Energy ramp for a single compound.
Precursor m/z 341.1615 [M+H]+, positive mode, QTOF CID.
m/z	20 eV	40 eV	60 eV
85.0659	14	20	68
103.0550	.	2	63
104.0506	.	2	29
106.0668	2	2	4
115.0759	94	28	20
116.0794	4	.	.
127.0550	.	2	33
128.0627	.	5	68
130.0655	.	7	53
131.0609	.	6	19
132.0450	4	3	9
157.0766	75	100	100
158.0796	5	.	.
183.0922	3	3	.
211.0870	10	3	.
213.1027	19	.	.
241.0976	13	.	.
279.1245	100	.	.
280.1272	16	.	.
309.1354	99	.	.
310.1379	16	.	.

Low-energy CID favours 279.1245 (C16H15N4O+), whereas high-energy CID favours 157.0766 (C10H9N2+).
{"fragments": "309.1354 C17H17N4O2+; 279.1245 C16H15N4O+; 241.0976 C14H13N2O2+; 213.1027 C13H13N2O+; 211.0870 C13H11N2O+; 157.0766 C10H9N2+; 131.0609 C8H7N2+; 115.0759 C6H11O2+", "formula": "C18H20N4O3", "smiles": "COC1(c2noc(C(c3ccccc3)n3cccn3)n2)CCOCC1"}
